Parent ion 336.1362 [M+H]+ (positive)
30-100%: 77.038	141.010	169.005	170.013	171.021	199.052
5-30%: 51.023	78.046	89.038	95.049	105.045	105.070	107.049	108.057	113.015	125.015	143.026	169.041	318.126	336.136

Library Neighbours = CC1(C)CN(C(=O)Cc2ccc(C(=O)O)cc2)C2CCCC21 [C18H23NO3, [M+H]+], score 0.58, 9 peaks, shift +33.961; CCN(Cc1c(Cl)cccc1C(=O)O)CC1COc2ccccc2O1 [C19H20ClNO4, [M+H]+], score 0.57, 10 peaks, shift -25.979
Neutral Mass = 335.1288
Formula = C18H22ClNO3
Fragments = 199.052 C10H12ClO2+; 171.021 C8H8ClO2+; 141.010 C7H6ClO+
Smiles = CCOc1c(CNCC(O)c2ccccc2)cc(Cl)cc1OC
Instrument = Orbitrap ID-X, MSn scans merged into one pseudo-MS2
Collision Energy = merged NCE 20/30/40/60
